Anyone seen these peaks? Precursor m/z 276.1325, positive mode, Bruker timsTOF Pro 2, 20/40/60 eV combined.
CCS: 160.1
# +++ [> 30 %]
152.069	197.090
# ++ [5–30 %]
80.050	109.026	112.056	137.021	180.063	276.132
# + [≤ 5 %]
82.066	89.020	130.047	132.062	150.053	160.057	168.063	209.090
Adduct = [M+H]+
Formula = C12H16F3N3O
Smiles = CN1CC(C(=O)NCc2ccc[nH]2)C(C(F)(F)F)C1
